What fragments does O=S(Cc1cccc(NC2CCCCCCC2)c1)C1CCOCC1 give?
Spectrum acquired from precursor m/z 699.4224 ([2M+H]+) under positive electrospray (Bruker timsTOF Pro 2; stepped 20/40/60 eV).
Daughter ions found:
106.0656 640
111.1172 22
216.1750 274
240.1057 816
350.2154 999
699.4201 29
